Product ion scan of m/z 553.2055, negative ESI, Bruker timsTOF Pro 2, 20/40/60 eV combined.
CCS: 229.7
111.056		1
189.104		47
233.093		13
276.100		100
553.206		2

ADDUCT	[2M-H]-
NEUTRAL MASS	277.1063
FORMULA	C13H15N3O4
FRAGMENTS	276.100 C13H14N3O4-; 233.093 C12H13N2O3-; 189.104 C11H13N2O-
RDBE	8
SMILES	NC(=O)N1CCC(NC(=O)c2cccc(C(=O)O)c2)C1
